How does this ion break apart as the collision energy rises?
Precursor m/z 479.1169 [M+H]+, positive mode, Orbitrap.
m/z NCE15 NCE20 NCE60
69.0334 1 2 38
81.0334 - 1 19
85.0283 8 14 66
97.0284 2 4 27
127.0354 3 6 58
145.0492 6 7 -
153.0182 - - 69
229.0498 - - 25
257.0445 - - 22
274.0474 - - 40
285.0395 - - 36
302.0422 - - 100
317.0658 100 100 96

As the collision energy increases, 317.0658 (C16H13O7+) gives way to 302.0422 (C15H10O7+) as the dominant ion.
fragments	317.0658 C16H13O7+; 302.0422 C15H10O7+; 285.0395 C15H9O6+; 274.0474 C14H10O6+; 257.0445 C14H9O5+; 153.0182 C7H5O4+; 97.0284 C5H5O2+; 85.0283 C4H5O2+
formula	C22H22O12
class	Flavonoid glycosides
np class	Shikimates and Phenylpropanoids; Flavonoids
smiles	COc1cc(-c2oc3cc(O)cc(O)c3c(=O)c2OC2OC(CO)C(O)C(O)C2O)ccc1O
name	isorhamnetin-3-O-glucoside
